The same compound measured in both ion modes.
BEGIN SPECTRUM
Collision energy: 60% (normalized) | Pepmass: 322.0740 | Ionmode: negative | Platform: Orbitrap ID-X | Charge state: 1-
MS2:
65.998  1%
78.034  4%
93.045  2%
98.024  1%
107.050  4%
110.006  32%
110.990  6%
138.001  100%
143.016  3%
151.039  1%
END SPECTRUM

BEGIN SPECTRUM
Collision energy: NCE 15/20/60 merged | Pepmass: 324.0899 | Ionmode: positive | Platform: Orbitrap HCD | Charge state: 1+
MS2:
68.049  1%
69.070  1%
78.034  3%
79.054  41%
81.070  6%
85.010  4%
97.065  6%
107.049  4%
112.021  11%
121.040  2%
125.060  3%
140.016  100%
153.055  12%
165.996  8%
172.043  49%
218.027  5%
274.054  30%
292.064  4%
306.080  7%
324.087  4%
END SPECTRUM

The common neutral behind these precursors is 323.0813 from 322.0740 as [M-H]-, 323.0826 from 324.0899 as [M+H]+.
Formula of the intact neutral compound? C15H17NO5S
What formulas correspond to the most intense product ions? from the [M+H]+ precursor, 274.054 C14H12NO3S+, 172.043 C7H10NO2S+, 153.055 C8H9O3+, 140.016 C6H6NOS+, 79.054 C6H7+
Proposed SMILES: COC(=O)c1cc(C)sc1NC(=O)C1CC=CCC1C(=O)O
